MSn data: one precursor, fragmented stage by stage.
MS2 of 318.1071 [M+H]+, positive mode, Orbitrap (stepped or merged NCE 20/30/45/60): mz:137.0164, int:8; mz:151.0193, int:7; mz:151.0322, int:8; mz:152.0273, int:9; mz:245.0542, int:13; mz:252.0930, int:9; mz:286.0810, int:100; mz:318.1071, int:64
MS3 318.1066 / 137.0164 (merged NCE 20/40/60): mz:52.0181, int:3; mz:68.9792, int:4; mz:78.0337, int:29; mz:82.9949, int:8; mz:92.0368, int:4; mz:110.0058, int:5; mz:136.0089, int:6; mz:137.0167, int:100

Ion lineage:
C16H17FN3OS+, minus C10H12FNO gives C6H5N2S+
- Which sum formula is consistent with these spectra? C16H16FN3OS
- Which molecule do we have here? N-[2-(2-fluorophenyl)-2-methoxypropyl]-[1,3]thiazolo[4,5-c]pyridin-2-amine
- Which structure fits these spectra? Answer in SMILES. COC(C)(CNc1nc2cnccc2s1)c1ccccc1F
